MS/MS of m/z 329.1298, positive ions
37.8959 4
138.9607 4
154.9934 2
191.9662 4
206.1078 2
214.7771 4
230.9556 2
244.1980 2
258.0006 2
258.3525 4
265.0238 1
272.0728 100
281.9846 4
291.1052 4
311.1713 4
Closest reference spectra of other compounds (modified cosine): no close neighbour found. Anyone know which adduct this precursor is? [M+H]+. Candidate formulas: C18H17FN2O3 (+0.6 ppm), C19H21O3P (-0.9 ppm), C10H18F6N2O3 (+1.1 ppm); 59 CHNOPSFCl formulas within 10 ppm. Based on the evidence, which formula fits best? C18H17FN2O3. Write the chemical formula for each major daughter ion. 272.0728 C15H11FNO3+. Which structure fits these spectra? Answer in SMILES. Cc1ccc(C(=O)NC2CC2)cc1NC(=O)c1c(O)cccc1F. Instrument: Bruker timsTOF Pro 2. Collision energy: 20 eV. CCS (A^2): 193.6.
